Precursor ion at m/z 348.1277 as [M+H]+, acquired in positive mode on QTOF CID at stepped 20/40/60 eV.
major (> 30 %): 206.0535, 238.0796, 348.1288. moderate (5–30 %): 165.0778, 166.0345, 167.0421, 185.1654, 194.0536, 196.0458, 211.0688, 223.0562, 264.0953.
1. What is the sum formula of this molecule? C16H15F2N5O2
2. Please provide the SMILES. COC1CC(c2nnc(C)o2)N(c2ncnc3cc(F)c(F)cc23)C1
